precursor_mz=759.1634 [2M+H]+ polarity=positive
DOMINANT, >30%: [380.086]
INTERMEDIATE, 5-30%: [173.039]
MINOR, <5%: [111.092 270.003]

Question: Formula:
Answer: C15H17N5O3S2
Question: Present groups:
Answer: methoxy, sulfonamide, benzene ring, imidazole
Question: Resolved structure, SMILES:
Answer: COc1cccc(-c2nsc(NS(=O)(=O)c3cn(C(C)C)cn3)n2)c1
Question: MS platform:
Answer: Bruker timsTOF Pro 2
Question: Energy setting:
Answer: 40 eV
Question: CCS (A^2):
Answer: 294.5
